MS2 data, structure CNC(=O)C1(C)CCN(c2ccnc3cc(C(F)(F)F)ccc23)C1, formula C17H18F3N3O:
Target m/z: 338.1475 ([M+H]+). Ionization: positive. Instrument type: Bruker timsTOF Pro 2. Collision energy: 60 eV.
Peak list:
#m/z,abundance
96.081,3
129.057,4
155.061,3
156.069,23
178.047,3
185.045,2
197.044,17
198.053,14
205.058,4
211.060,3
212.061,5
213.064,11
223.049,2
224.056,34
225.064,100
237.064,3
251.079,2
262.084,2
263.081,3
279.111,6
CCS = 177.8
